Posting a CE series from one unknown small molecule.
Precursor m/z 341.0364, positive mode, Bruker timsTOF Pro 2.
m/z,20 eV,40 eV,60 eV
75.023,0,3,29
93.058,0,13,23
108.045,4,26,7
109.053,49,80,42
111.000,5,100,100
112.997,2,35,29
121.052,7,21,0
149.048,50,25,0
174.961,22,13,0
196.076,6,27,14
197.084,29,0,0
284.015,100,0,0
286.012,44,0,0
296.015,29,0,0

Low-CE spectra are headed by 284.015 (C12H11ClNO3S+); high-CE spectra are headed by 111.000 (C6H4Cl+).
Adduct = [M+H]+
Fragments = 296.015 C13H11ClNO3S+, 284.015 C12H11ClNO3S+, 174.961 C6H4ClO2S+, 111.000 C6H4Cl+, 108.045 C6H6NO+, 93.058 C6H7N+, 75.023 C6H3+
Formula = C14H13ClN2O4S
Smiles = NC(=O)COc1cccc(NS(=O)(=O)c2ccc(Cl)cc2)c1
